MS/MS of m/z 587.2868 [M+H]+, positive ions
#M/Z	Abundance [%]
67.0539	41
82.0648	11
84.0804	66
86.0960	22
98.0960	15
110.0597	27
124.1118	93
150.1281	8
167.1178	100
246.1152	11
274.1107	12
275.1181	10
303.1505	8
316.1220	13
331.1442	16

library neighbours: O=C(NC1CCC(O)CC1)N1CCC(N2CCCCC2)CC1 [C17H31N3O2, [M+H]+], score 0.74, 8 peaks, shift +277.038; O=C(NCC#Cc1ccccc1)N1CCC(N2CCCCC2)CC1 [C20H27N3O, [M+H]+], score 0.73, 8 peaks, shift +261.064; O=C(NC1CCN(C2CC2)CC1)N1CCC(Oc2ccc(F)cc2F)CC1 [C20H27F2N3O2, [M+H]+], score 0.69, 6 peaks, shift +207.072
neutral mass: 586.2791
formula: C33H38N4O6
precursor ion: C33H39N4O6+
fragments: 167.1178 C9H15N2O+, 124.1118 C8H14N+, 110.0597 C6H8NO+, 84.0804 C5H10N+, 67.0539 C5H7+
class: Alkaloids and derivatives / Camptothecins
np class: Alkaloids > Tryptophan alkaloids > Pyrroloquinoline alkaloids
smiles: CCc1c2c(nc3ccc(OC(=O)N4CCC(N5CCCCC5)CC4)cc13)-c1cc3c(c(=O)n1C2)COC(=O)C3(O)CC
name: irinotecan
reported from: Taiwanofungus camphoratus, Glycyrrhiza glabra
instrument: Orbitrap ID-X
collision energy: NCE 60%
